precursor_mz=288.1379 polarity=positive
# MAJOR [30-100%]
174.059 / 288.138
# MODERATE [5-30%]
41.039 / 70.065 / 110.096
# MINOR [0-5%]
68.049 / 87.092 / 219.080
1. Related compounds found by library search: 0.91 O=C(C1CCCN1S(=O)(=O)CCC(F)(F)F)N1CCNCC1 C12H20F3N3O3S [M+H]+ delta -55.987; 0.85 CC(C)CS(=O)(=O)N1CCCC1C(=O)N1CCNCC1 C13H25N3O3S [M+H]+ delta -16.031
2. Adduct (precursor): [M+H]+
3. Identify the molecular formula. C12H21N3O3S
4. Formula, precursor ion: C12H22N3O3S+
5. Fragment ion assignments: 219.080 C8H15N2O3S+, 174.059 C7H12NO2S+, 110.096 C7H12N+, 70.065 C4H8N+, 41.039 C3H5+
6. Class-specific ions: 70.065 = pyrrolinium (proline/pyrrolidine immonium)
7. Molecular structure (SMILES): O=C(C1CCCN1S(=O)(=O)C1CC1)N1CCNCC1
8. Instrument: Orbitrap ID-X
9. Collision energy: stepped or merged NCE 20/30/60
